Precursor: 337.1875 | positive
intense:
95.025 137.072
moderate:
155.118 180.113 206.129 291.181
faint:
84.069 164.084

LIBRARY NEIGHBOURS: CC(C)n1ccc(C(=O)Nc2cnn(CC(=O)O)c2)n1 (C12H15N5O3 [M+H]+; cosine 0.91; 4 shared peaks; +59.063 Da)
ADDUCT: [M+H]+
FORMULA: C16H24N4O4
PRECURSOR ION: C16H25N4O4+
GROUPS: carboxylic acid, amide, tertiary amine, piperazine, pyrazole
SMILES: CC(C)n1ccc(C(=O)N2CCN(C3(C(=O)O)CCOC3)CC2)n1
INSTRUMENT: Bruker timsTOF Pro 2
COLLISION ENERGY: 40 eV
CCS: 183.1
